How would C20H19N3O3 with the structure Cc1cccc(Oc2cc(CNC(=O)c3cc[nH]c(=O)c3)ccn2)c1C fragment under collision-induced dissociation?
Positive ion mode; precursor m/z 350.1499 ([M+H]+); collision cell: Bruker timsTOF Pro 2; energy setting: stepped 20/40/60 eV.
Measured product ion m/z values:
| mz | I |
| ---: | ---: |
| 350.150 | 100 |
| 122.024 | 22 |
| 94.029 | 13 |
| 184.112 | 12 |
| 105.070 | 6 |
| 197.083 | 6 |
| 77.039 | 6 |
| 79.055 | 5 |
| 227.118 | 4 |
| 213.114 | 4 |
| 212.107 | 4 |
| 169.088 | 3 |
| 228.125 | 3 |
| 103.055 | 3 |
| 168.081 | 3 |
| 200.107 | 2 |
